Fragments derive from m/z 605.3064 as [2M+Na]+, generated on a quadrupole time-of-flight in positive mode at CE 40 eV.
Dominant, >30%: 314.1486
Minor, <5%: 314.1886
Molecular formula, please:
C15H21N3O3
Ion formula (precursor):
C30H42N6NaO6+
Major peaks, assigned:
314.1486 C15H21N3NaO3+
